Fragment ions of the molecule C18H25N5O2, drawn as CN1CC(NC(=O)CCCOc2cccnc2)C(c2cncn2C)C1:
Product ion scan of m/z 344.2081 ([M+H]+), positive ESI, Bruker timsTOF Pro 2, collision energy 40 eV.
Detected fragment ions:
peaks <- data.frame(m_z = c(82.065, 95.061, 96.046, 121.077, 123.092, 133.076, 135.092, 149.095, 162.103, 164.119, 174.103, 179.129, 192.114, 206.129, 249.173),
  y = c(15, 8, 8, 34, 37, 10, 25, 9, 11, 100, 9, 8, 57, 11, 42),
  ion = c("C5H8N+", "C5H7N2+", "C5H6NO+", "C7H9N2+", "C7H11N2+", "C8H9N2+", "C8H11N2+", NA, "C9H12N3+", "C9H14N3+", "C10H12N3+", "C9H15N4+", "C10H14N3O+", "C11H16N3O+", "C13H21N4O+"))
CCS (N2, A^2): 177.1
